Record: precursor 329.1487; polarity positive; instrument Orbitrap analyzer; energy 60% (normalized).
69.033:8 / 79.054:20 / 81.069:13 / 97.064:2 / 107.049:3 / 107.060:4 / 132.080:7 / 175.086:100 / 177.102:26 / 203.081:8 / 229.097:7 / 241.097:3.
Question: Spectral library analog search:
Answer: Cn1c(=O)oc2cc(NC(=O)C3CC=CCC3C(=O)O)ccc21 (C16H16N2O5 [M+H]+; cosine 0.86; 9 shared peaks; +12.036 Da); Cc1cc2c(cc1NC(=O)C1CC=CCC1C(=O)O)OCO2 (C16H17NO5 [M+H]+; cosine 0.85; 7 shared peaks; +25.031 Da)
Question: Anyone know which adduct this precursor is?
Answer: [M+H]+
Question: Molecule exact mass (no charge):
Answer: 328.1423
Question: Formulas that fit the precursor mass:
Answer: C12H21N6O3P (+0.5 ppm), C13H29ClN2OS2 (+1.3 ppm), C8H22Cl2N10 (+2.5 ppm), C18H20N2O4 (-2.7 ppm), C18H26ClFS (-4.1 ppm); 24 CHNOPSFCl formulas within 5 ppm
Question: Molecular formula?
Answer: C18H20N2O4
Question: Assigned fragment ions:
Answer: 177.102 C10H13N2O+; 175.086 C10H11N2O+; 79.054 C6H7+
Question: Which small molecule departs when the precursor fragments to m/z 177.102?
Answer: C8H8O3
Question: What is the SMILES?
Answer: c1cc(N2CCCC2=O)ccc1NC(=O)C1CC=CCC1C(=O)O
